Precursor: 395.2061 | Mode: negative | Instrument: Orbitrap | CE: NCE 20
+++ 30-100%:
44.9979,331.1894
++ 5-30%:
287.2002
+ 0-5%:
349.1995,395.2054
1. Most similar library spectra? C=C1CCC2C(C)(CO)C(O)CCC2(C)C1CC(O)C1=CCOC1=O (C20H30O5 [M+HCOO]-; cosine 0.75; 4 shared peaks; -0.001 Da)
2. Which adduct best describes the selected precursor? [M+HCOO]-
3. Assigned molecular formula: C20H30O5
4. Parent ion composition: C21H31O7-
5. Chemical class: Gamma butyrolactones
6. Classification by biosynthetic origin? Terpenoids / Diterpenoids / Labdane diterpenoids
7. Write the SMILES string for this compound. C=C1CCC2C(C)(CO)C(O)CCC2(C)C1CC=C1C(=O)OCC1O
8. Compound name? Andropanolide
9. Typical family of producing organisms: Acanthaceae
